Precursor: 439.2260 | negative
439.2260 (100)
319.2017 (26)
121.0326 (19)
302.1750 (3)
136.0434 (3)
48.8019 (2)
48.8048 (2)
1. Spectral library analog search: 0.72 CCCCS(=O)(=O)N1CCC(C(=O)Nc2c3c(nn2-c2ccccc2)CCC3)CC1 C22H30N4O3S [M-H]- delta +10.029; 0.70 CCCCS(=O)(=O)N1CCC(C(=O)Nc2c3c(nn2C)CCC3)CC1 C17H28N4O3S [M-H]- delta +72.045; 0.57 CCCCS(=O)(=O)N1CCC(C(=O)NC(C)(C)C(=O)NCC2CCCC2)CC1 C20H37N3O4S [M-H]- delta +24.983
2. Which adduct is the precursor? [M-H]-
3. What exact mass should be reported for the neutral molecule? 440.2345
4. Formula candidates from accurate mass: C19H34F2N2O7 (-0.3 ppm), C23H37FN2OS2 (+0.3 ppm), C22H39ClF2O2S (+1.2 ppm), C22H36N2O5S (-2.8 ppm); 57 CHNOPSFCl formulas within 5 ppm
5. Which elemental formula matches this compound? C22H36N2O5S
6. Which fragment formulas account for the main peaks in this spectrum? 319.2017 C18H27N2O3-, 121.0326 C4H9O2S-
7. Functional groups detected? carboxylic acid; secondary amine; sulfonamide; benzene ring; piperidine
8. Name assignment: tirofiban
9. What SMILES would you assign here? CCCCS(=O)(=O)NC(Cc1ccc(OCCCCC2CCNCC2)cc1)C(=O)O
10. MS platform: Orbitrap ID-X
11. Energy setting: 20% (normalized)
